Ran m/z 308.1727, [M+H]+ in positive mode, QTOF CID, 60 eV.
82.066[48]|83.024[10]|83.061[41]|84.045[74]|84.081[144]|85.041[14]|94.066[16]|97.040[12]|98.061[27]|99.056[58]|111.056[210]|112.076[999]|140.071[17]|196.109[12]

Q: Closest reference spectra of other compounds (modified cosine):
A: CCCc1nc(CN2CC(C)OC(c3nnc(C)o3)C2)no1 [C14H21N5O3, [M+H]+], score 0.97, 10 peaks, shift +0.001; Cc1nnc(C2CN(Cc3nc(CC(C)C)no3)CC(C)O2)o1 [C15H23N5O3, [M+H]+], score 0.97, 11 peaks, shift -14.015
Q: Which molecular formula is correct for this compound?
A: C14H21N5O3
Q: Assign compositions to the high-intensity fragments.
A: 112.076 C6H10NO+; 111.056 C5H7N2O+; 99.056 C4H7N2O+; 84.081 C5H10N+; 84.045 C4H6NO+
Q: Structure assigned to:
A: (2R,6R)-2-methyl-6-(5-methyl-1,3,4-oxadiazol-2-yl)-4-{[5-(propan-2-yl)-1,2,4-oxadiazol-3-yl]methyl}morpholine
Q: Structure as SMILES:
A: Cc1nnc(C2CN(Cc3noc(C(C)C)n3)CC(C)O2)o1
